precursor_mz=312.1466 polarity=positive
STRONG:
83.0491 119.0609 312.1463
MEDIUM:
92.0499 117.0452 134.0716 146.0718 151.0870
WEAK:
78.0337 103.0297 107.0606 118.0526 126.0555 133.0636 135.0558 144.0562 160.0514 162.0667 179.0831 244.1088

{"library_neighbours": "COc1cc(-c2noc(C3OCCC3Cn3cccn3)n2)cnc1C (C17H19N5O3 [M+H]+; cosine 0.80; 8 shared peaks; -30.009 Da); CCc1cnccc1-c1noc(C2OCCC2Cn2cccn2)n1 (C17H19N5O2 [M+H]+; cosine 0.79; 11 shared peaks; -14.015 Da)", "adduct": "[M+H]+", "candidate_formulas": "C16H17N5O2 (+3.5 ppm), C15H21NO6 (+7.8 ppm), C13H23F2NO3S (+8.5 ppm); 28 CHNOPSFCl formulas within 10 ppm", "formula": "C16H17N5O2", "precursor_ion": "C16H18N5O2+", "smiles": "Cc1ncccc1-c1noc(C2OCCC2Cn2cccn2)n1", "instrument": "Bruker timsTOF Pro 2", "collision_energy": "20/40/60 eV combined", "ccs": "172.8"}
